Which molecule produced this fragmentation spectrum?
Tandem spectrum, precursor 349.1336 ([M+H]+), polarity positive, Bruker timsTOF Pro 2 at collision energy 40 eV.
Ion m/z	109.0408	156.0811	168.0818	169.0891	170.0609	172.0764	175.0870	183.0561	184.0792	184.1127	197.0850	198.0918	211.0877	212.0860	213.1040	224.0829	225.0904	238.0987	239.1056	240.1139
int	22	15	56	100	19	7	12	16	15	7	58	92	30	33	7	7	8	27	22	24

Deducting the [M+H]+ adduct from the precursor gives 349.1336 - 1.0073 = 348.1263 Da.
Exam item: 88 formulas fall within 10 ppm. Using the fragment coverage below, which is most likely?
C14H14F2N8O +1.3 ppm, 100%
C11H15F3N8O2 -2.0 ppm, 100%
C16H20N4O3S +2.0 ppm, 100%
Product-ion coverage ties C16H20N4O3S with C14H14F2N8O; formula assigned as C16H20N4O3S (+2.0 ppm, RDBE 9).
Diagnostic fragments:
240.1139 C14H14N3O+, loss of C2H7NO2S
238.0987 C14H12N3O+, loss of C2H9NO2S
224.0829 C13H10N3O+, loss of C3H11NO2S
213.1040 C10H17N2OS+, loss of C6H4N2O2
211.0877 C13H11N2O+, loss of C3H10N2O2S
184.0792 C9H14NOS+, loss of C7H7N3O2
183.0561 C11H7N2O+, loss of C5H14N2O2S
109.0408 C5H5N2O+, loss of C11H16N2O2S
Bond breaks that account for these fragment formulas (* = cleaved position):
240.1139 *c1ccc2c(c1)N(C(=O)c1ccnn1C)CCC2
238.0987 *c1ccc2c(c1)N(C(=O)c1ccnn1C)CCC2
224.0829 *c1ccc2c(c1)N(C(=O)c1ccnn1*)CCC2
109.0408 *C(=O)c1ccnn1C
Conclusion: N,N-dimethyl-1-(1-methyl-1H-pyrazole-5-carbonyl)-1,2,3,4-tetrahydroquinoline-7-sulfonamide, C16H20N4O3S, CN(C)S(=O)(=O)c1ccc2c(c1)N(C(=O)c1ccnn1C)CCC2.
